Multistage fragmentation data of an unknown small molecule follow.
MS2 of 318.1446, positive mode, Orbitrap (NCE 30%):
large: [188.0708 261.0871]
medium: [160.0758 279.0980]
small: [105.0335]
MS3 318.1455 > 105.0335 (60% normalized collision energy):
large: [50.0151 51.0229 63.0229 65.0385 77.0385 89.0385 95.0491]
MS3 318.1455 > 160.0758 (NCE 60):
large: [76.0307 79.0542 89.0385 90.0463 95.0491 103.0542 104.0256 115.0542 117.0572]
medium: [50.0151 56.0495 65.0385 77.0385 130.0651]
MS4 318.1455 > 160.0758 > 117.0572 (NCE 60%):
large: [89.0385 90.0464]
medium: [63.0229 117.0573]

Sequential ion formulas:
C16H20N3O4+ -(C9H15N3O3)-> C7H5O+
C16H20N3O4+ -(C6H10N2O3)-> C10H10NO+ -(C2H3O)-> C8H7N+
Adduct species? [M+H]+. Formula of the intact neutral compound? C16H19N3O4. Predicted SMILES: C(=O)(c1ccc(C(=O)NC2CC2)cc1)N1CCOC(C(N)=O)C1. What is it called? 4-[4-(cyclopropylcarbamoyl)benzoyl]morpholine-2-carboxamide.
